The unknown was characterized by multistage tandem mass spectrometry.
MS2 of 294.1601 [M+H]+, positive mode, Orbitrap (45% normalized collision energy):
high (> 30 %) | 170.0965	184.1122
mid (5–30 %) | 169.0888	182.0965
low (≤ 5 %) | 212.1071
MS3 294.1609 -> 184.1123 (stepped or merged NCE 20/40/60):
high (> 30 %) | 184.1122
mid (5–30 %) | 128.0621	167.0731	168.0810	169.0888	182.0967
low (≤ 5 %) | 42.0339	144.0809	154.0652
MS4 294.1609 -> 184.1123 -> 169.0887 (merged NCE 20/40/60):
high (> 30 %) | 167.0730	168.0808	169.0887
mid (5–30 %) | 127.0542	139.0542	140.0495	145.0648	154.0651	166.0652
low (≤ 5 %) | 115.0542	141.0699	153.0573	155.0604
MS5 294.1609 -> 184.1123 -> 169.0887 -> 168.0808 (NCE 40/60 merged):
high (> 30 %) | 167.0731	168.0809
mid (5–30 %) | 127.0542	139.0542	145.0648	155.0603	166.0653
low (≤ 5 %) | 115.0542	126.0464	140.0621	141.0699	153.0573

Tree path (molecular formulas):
C18H20N3O+ -(C5H6N2O)-> C13H14N+ -(CH3)-> C12H11N+ -(H)-> C12H10N+
1. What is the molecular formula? C18H19N3O
2. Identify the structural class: Organoheterocyclic compounds > Indoles and derivatives > Carbazoles
3. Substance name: ondansetron
4. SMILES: Cc1nccn1CC1CCc2c(c3ccccc3n2C)C1=O
